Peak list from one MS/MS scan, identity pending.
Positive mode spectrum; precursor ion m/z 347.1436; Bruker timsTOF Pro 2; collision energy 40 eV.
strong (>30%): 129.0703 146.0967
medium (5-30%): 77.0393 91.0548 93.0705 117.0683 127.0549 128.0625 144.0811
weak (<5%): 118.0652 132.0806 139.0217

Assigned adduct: [M+H]+. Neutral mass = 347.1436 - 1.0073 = 346.1363 Da.
Of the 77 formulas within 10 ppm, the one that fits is C18H22N2O3S (+3.5 ppm, RDBE 9).
What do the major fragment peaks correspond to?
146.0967 C10H12N+, loss of C8H11NO3S
144.0811 C10H10N+, loss of C8H13NO3S
129.0703 C10H9+, loss of C8H14N2O3S
128.0625 C10H8+, loss of C8H15N2O3S
127.0549 C10H7+, loss of C8H16N2O3S
117.0683 C9H9+, loss of C9H14N2O3S
93.0705 C7H9+, loss of C11H14N2O3S
91.0548 C7H7+, loss of C11H16N2O3S; benzyl/tropylium
77.0393 C6H5+, loss of C12H18N2O3S; phenyl
Assign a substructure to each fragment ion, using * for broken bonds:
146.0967 *C1CNCC1c1ccccc1
144.0811 *C1CNCC1c1ccccc1
77.0393 *c1ccccc1
The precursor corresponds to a C18H22N2O3S species with structure COc1ccc(C)cc1S(=O)(=O)NC1CNCC1c1ccccc1.
